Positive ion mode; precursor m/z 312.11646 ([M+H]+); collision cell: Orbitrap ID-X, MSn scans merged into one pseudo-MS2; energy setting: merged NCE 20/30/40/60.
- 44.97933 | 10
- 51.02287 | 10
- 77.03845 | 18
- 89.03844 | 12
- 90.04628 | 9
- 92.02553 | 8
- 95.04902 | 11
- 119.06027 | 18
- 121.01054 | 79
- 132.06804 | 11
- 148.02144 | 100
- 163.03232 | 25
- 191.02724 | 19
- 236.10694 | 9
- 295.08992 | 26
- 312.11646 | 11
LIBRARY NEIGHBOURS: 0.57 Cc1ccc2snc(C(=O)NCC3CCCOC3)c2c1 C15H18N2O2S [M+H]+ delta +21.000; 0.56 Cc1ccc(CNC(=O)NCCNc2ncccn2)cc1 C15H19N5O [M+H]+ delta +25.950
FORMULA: C17H17N3OS
FRAGMENTS: 295.08992 C17H15N2OS+, 191.02724 C9H7N2OS+, 163.03232 C8H7N2S+, 148.02144 C8H6NS+, 119.06027 C7H7N2+
SMILES: O(C)c1cccc(C2=NN(C(N)=S)C(c3ccccc3)C2)c1
